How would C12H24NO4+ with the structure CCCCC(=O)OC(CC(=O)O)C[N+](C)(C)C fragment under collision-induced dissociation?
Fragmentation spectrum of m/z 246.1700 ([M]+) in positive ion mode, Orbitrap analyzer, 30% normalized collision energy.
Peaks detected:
strong (>30%): 85.0282 [C4H5O2+]
medium (5-30%): 60.0806 [C3H10N+]
weak (<5%): 246.1707 [C12H24NO4+] 187.0968 [C9H15O4+] 144.1019 [C7H14NO2+] 85.0646 [C5H9O+]
